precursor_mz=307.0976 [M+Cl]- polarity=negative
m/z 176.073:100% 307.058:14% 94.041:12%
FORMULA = C14H16N4O2
PRECURSOR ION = C14H16ClN4O2-
SMILES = O=C(Nc1cccnn1)NC(CO)Cc1ccccc1
INSTRUMENT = Bruker timsTOF Pro 2
COLLISION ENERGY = 20 eV
CCS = 248.1
